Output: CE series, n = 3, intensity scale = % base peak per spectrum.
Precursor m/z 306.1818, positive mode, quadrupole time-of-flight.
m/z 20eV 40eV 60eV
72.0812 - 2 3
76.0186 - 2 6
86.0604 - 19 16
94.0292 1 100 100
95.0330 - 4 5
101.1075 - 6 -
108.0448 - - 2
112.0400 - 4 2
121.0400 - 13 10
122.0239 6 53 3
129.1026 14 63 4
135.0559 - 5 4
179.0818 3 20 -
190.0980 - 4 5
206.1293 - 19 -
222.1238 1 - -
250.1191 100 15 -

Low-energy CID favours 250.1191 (C12H16N3O3+), whereas high-energy CID favours 94.0292 (C5H4NO+).
Q: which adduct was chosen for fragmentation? [M+H]+
Major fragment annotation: 250.1191 C12H16N3O3+, 206.1293 C11H16N3O+, 179.0818 C9H11N2O2+, 129.1026 C6H13N2O+, 122.0239 C6H4NO2+, 121.0400 C6H5N2O+, 94.0292 C5H4NO+, 86.0604 C4H8NO+
Candidate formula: C16H23N3O3
Enter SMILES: CC1CN(C)C(=O)CN1C(=O)c1ccc(OC(C)(C)C)cn1
